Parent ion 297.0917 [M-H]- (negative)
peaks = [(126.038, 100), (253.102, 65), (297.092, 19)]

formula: C13H18N2O4S
fragments: 253.102 C12H17N2O2S-; 126.038 C6H8NS-
rdbe: 6
smiles: CC(C)c1ncc(C(=O)N2CCOCC2CC(=O)O)s1
instrument: Bruker timsTOF Pro 2
collision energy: stepped 20/40/60 eV
ccs: 174.3
